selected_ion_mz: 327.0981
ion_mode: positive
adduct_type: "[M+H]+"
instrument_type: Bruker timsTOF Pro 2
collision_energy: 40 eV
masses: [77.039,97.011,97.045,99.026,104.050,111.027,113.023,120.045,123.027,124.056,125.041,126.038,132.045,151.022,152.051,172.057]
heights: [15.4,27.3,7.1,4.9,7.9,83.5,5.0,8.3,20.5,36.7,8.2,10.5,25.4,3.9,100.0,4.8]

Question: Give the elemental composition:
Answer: C15H16F2N2O2S
Question: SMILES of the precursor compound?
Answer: O=C(CNc1ccccc1OC(F)F)NCCc1cccs1
